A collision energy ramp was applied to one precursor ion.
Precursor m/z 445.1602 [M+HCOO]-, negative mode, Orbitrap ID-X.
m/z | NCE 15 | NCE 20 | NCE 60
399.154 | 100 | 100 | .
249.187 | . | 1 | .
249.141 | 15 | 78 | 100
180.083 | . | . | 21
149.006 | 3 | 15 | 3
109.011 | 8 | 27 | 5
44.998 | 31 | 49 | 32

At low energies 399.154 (C22H24FN2O2S-) dominates the spectrum; 249.141 (C14H18FN2O-) does so at high energies.
{"fragments": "399.154 C22H24FN2O2S-; 249.141 C14H18FN2O-; 180.083 C10H11FNO-; 109.011 C6H5S-", "formula": "C22H25FN2O2S", "smiles": "CC1(C(=O)NCc2cccc(F)c2)CCCN(C(=O)CSc2ccccc2)C1", "name": "N-[(3-FLUOROPHENYL)METHYL]-3-METHYL-1-[2-(PHENYLSULFANYL)ACETYL]PIPERIDINE-3-CARBOXAMIDE"}
